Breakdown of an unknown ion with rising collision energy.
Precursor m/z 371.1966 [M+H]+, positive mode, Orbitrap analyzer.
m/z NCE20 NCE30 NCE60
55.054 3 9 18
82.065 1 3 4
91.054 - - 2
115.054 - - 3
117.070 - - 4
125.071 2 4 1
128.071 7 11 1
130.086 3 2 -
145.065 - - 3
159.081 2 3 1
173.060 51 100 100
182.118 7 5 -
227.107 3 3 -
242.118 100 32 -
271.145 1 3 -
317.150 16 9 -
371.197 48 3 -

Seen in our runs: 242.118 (C15H16NO2+) tops the low-energy scan, 173.060 (C11H9O2+) tops the high-energy scan.
{"formula": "C21H26N2O4", "smiles": "Cc1cc2occ(C(=O)NC3CC(N(CC(=O)O)CC4CC4)C3)c2cc1C"}
